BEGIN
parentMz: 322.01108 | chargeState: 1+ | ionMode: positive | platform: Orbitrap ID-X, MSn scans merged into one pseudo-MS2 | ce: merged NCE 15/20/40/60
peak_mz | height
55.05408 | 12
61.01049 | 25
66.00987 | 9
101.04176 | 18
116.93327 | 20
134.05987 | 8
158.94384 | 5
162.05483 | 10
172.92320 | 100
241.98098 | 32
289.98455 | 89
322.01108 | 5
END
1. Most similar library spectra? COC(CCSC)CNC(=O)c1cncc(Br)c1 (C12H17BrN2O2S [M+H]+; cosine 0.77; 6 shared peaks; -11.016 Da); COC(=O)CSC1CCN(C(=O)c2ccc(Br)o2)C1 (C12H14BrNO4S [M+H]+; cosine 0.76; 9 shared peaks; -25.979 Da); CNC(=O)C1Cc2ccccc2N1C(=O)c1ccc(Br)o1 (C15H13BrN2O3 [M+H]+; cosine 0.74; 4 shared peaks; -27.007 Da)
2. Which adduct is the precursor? [M+H]+
3. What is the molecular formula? C11H16BrNO3S
4. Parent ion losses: CH4O (methanol) to 289.98455
5. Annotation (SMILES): c1cc(C(=O)NCC(CCSC)OC)oc1Br
